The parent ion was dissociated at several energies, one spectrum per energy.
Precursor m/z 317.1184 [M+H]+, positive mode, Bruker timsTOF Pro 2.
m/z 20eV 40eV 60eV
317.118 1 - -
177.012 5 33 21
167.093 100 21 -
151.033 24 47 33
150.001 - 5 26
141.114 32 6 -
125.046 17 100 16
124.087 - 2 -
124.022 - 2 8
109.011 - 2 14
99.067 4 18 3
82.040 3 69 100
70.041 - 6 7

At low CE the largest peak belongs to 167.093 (C7H11N4O+); by high CE, 82.040 (C3H4N3+) is largest.
Formula: C14H16N6OS
Smiles: CC(C)n1cnnc1CNC(=O)Nc1nc2ccccc2s1
